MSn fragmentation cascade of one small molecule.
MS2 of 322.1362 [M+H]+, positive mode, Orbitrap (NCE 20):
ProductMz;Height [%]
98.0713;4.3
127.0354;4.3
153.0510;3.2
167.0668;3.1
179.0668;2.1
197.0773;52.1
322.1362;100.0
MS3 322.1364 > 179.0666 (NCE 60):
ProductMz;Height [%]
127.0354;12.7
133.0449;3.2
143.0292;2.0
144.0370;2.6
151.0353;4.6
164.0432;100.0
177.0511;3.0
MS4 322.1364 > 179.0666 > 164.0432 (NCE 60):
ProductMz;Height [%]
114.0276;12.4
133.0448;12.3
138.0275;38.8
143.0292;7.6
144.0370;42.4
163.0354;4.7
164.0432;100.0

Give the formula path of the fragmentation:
C16H18F2N3O2+ -(C5H9N3O2)-> C11H9F2+ -(CH3)-> C10H6F2+
From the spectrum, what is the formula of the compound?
C16H17F2N3O2
Which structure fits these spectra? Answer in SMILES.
Cn1cc(NC(=O)C2(c3ccc(F)cc3F)CCOCC2)cn1
